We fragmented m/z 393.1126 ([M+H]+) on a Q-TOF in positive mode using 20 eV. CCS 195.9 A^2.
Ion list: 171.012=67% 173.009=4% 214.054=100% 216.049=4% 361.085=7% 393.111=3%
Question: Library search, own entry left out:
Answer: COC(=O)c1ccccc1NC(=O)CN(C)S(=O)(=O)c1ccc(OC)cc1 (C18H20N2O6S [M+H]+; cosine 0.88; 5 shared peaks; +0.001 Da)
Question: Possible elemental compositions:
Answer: C18H20N2O6S (+2.8 ppm), C27H17FS (+4.7 ppm), C13H24Cl2F2N4OS (+9.5 ppm); 177 CHNOPSFCl formulas within 10 ppm
Question: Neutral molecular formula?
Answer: C18H20N2O6S
Question: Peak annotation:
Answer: 361.085 C17H17N2O5S+, 214.054 C9H12NO3S+, 171.012 C7H7O3S+
Question: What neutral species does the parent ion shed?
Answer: CH4O (methanol) to 361.085
Question: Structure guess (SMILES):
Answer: COC(=O)c1ccc(NC(=O)CN(C)S(=O)(=O)c2ccc(OC)cc2)cc1
